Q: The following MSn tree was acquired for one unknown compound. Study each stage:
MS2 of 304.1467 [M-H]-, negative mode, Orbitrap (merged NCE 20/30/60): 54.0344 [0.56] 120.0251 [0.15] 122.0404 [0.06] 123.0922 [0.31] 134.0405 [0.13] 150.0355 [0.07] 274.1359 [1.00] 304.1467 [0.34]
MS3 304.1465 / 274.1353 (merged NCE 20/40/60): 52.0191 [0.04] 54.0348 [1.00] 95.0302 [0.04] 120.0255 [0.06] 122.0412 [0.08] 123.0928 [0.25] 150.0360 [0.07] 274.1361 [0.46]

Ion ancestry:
C16H19FN3O2-, minus CH2O gives C15H17FN3O-
- Proposed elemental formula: C16H20FN3O2
- Report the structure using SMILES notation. CC(C)c1cc(C(=O)NC(CO)c2ccc(F)cc2)n(C)n1
